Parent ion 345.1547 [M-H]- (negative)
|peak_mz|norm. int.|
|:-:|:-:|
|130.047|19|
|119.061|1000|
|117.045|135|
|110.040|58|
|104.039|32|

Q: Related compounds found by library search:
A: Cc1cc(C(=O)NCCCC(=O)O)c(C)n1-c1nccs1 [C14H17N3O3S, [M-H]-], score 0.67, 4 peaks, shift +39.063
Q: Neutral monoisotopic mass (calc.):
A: 346.1617
Q: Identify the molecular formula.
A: C15H21F3N4O2
Q: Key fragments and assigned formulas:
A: 119.061 C7H7N2-, 117.045 C7H5N2-
Q: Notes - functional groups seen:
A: methoxy, urea, piperidine, pyrazole, trifluoromethyl
Q: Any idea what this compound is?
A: 4-methoxy-N-(4,5,6,7-tetrahydro-1H-indazol-7-yl)-4-(trifluoromethyl)piperidine-1-carboxamide
Q: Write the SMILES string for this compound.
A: COC1(C(F)(F)F)CCN(C(=O)NC2CCCc3cn[nH]c32)CC1
Q: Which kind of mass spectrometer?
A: Bruker timsTOF Pro 2
Q: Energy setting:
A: 60 eV
Q: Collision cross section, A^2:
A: 176.3
